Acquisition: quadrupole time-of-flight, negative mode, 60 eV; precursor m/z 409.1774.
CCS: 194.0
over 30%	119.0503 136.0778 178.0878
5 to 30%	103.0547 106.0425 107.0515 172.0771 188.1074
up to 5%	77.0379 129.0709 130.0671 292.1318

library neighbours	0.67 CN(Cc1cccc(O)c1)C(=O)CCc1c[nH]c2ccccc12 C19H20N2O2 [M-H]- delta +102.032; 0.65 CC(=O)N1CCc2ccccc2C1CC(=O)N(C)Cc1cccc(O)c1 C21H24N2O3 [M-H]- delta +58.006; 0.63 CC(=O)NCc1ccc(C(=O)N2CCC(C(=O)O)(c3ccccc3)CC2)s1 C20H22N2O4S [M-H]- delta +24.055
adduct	[M-H]-
candidate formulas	C14H28F2N8S2 (+0.1 ppm), C23H26N2O5 (+1.2 ppm), C16H24ClFN10 (-2.7 ppm), C19H27F5N2S (+7.7 ppm); 124 CHNOPSFCl formulas within 10 ppm
formula	C23H26N2O5
smiles	CC(=O)N1CCc2ccccc2C1CC(=O)NCCc1ccc(OCC(=O)O)cc1
